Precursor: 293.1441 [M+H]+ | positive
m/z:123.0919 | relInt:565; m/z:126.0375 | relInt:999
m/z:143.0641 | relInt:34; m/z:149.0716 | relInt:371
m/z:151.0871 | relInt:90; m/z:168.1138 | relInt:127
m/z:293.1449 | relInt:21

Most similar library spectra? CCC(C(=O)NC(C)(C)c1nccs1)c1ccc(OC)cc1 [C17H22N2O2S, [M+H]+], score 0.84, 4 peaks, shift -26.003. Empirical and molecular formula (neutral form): C14H20N4OS. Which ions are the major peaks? 168.1138 C8H14N3O+, 151.0871 C8H11N2O+, 149.0716 C8H9N2O+, 143.0641 C6H11N2S+, 126.0375 C6H8NS+, 123.0919 C7H11N2+. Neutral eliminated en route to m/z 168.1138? C6H7NS. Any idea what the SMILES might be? Cc1csc(C(C)NC(=O)Cc2c(C)nn(C)c2C)n1. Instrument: Orbitrap ID-X. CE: 30% (normalized).
